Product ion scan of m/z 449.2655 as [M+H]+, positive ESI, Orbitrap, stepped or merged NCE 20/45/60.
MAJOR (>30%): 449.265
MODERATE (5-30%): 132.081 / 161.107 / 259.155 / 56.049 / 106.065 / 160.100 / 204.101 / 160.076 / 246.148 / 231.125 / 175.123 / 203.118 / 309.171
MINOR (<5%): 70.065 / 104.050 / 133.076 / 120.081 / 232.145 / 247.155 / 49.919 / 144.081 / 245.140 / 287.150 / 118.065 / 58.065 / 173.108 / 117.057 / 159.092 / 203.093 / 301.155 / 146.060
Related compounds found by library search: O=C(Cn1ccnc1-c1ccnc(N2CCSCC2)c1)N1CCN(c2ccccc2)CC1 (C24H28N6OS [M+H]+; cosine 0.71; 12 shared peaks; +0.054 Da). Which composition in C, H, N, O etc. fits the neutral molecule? C25H32N6O2. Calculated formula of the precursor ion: C25H33N6O2+. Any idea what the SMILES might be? Cc1cc(C)nc(-n2nc(C(C)(C)C)cc2OCC(=O)N2CCN(c3ccccc3)CC2)n1.
